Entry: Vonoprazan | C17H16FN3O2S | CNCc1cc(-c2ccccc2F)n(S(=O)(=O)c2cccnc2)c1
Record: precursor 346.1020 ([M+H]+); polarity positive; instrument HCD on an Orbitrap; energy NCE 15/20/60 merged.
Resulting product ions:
51.023 5
78.033 49 <C5H4N+>
96.044 8
146.052 47
172.056 21 <C11H7FN+>
173.064 59
188.051 5
315.059 100 <C16H12FN2O2S+>
